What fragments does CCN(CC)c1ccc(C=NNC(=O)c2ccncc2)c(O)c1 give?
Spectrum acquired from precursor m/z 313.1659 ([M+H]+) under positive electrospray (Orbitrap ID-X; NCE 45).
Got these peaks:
(79.0417,7) C5H5N+, (80.0495,37) C5H6N+, (92.0496,7) C6H6N+, (118.0653,11) C8H8N+, (120.0558,9) C6H6N3+, (121.0398,21) C6H5N2O+, (123.0555,18) C6H7N2O+, (136.1124,17) C9H14N+, (144.0685,7) C9H8N2+, (146.0967,16) C10H12N+, (147.0556,48) C8H7N2O+, (148.0508,28) C7H6N3O+, (162.0791,28) C9H10N2O+, (163.0870,25) C9H11N2O+, (163.1234,46) C10H15N2+, (164.1075,13) C10H14NO+, (166.1232,15) C10H16NO+, (177.1028,39) C10H13N2O+, (189.1028,7) C11H13N2O+, (191.1184,100) C11H15N2O+
